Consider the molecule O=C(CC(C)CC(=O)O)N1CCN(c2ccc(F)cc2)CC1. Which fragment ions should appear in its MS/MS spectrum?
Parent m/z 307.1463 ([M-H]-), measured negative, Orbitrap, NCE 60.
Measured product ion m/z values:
41.0028 22% (C2HO-), 59.0133 25% (C2H3O2-), 83.0496 100% (C5H7O-), 85.0289 6% (C4H5O2-), 110.0406 2% (C6H5FN-), 127.0395 2% (C6H7O3-), 136.0561 6% (C8H7FN-), 179.0981 8% (C10H12FN2-)
